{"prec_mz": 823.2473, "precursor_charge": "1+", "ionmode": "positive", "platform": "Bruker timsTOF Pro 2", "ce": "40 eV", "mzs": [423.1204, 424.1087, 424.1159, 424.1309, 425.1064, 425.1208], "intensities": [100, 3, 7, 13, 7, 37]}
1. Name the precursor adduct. [2M+Na]+
2. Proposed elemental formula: C20H21ClN4O3
